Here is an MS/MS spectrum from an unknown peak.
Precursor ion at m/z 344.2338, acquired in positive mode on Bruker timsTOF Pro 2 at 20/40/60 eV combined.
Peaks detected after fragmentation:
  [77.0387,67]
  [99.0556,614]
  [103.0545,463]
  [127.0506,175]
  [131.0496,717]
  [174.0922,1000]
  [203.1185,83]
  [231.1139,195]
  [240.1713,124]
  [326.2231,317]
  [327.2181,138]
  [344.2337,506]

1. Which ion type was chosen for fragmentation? [M+H]+
2. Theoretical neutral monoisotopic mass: 343.2260
3. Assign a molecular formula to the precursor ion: C20H30N3O2+
4. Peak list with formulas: 174.0922 C11H12NO+; 131.0496 C9H7O+; 99.0556 C4H7N2O+
5. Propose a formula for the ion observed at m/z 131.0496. C9H7O+
6. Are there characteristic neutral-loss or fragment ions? 77.0387 = phenyl
7. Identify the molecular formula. C20H29N3O2
8. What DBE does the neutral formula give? 8
9. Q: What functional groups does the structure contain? amide, lactam, tertiary amine, benzene ring
10. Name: N-cycloheptyl-2-(5-oxo-7-phenyl-1,4-diazepan-1-yl)acetamide
11. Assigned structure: O=C1CC(c2ccccc2)N(CC(=O)NC2CCCCCC2)CCN1
